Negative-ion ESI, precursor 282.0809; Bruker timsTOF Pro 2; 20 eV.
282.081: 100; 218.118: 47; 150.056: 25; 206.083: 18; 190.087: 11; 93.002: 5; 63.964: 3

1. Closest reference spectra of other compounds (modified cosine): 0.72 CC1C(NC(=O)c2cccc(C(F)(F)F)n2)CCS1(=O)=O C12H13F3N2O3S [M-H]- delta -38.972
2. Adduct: [M-H]-
3. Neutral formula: C13H17NO4S
4. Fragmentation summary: 218.118 C13H16NO2-, 190.087 C11H12NO2-, 150.056 C8H8NO2-, 93.002 C2H5O2S-, 63.964 O2S-
5. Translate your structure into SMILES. COc1cccc(C(=O)NC2CCS(=O)(=O)C2C)c1
